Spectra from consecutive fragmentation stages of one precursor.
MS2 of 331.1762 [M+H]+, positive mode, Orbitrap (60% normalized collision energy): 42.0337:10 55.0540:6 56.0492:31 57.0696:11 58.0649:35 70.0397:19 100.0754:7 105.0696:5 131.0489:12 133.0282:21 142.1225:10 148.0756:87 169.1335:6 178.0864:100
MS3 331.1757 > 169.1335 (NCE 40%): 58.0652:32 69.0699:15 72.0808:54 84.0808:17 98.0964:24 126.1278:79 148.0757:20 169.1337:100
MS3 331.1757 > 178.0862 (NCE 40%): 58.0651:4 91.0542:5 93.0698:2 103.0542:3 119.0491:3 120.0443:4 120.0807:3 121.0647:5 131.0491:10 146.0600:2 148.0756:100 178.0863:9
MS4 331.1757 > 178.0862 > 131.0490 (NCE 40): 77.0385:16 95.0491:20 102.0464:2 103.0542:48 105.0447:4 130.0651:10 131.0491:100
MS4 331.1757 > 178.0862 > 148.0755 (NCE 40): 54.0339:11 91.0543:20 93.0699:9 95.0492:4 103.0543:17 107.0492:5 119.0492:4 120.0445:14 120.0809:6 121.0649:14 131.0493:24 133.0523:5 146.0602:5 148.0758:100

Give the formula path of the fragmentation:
C17H23N4O3+ -(C7H11N3O)-> C10H12NO2+ -(CH5NO)-> C9H7O+
C17H23N4O3+ -(C7H11N3O)-> C10H12NO2+ -(CH2O)-> C9H10NO+
1. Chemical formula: C17H22N4O3
2. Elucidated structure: CC(C)Cn1ncnc1CN1CCOc2ccccc2C1C(=O)O
